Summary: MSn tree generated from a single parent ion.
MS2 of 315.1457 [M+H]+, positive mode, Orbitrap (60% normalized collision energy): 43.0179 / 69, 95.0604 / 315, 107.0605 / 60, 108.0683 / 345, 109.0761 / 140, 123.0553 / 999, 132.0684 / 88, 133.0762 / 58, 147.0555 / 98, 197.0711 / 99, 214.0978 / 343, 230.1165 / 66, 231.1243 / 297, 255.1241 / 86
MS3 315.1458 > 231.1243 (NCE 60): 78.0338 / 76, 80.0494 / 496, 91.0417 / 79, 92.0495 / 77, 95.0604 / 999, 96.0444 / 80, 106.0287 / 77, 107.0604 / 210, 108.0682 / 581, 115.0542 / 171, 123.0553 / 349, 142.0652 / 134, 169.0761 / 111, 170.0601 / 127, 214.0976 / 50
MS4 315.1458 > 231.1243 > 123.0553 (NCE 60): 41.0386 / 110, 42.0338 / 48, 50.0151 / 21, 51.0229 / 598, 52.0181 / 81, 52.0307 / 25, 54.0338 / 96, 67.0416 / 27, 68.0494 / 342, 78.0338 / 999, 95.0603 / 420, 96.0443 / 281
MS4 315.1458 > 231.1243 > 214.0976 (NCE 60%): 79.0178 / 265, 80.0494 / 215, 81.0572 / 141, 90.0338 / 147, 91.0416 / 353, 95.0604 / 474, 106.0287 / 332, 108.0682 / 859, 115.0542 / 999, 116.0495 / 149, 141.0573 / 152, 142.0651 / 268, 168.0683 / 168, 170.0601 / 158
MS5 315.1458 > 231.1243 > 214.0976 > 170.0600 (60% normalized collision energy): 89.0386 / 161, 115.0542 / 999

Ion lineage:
C16H19N4O3+ -(C4H4O2)-> C12H15N4O+ -(C6H8N2)-> C6H7N2O+
C16H19N4O3+ -(C4H4O2)-> C12H15N4O+ -(H3N)-> C12H12N3O+ -(CH4N2)-> C11H8NO+
So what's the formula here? C16H18N4O3. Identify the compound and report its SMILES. CC(=O)Nc1ccc(Oc2ccc(NC(C)=O)c(N)c2)cc1N. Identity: N-{4-[4-(acetylamino)-3-aminophenoxy]-2-aminophenyl}acetamide.
